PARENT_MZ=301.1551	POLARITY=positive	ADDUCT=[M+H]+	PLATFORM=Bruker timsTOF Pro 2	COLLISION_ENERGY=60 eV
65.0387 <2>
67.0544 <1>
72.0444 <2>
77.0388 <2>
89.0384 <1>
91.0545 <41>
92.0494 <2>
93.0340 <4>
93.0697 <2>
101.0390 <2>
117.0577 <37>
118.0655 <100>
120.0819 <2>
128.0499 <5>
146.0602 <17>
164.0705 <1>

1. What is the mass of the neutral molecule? 300.1474
2. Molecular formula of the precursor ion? C17H21N2O3+
3. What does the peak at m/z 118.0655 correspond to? C8H8N+
4. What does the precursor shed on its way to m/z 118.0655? C9H13NO3
5. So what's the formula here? C17H20N2O3
6. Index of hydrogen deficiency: 9
7. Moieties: carboxylic acid; amide; pyridine
8. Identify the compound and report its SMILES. O=C(NC1C2CCC(C2)C1C(=O)O)C1CC1c1cccnc1
